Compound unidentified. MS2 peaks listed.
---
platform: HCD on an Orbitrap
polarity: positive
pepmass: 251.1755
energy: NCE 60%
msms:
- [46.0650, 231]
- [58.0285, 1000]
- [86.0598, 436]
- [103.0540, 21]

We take [M+H]+, so the intact neutral weighs 251.1755 - 1.0073 = 250.1682 Da.
Candidates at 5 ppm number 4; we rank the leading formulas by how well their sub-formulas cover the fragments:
C14H22N2O2 +0.4 ppm, 100%
C11H23FN2O3 -4.2 ppm, 99%
C7H22N8S -2.4 ppm, 14%
With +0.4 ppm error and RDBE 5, C14H22N2O2 fits the fragments better than the alternatives.
Main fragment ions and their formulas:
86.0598 C4H8NO+, loss of C10H15NO
58.0285 C2H4NO+, loss of C12H19NO
46.0650 C2H8N+, loss of C12H15NO2
The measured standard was rivastigmine (C14H22N2O2), SMILES CCN(C)C(=O)Oc1cccc(C(C)N(C)C)c1.
Compound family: Benzene and substituted derivatives / Phenoxy compounds
